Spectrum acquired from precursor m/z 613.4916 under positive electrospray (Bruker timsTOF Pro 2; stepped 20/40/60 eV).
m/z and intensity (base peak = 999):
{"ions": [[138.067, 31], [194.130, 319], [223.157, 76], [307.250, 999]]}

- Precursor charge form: [2M+H]+
- Neutral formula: C17H30N4O
- Elemental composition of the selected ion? C34H61N8O2+
- Peak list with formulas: 307.250 C17H31N4O+, 223.157 C11H19N4O+, 194.130 C10H16N3O+, 138.067 C6H8N3O+
- Identify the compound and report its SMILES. CCc1c(NC(=O)N2CC(C)(C)C2(C)C)cnn1CC(C)C
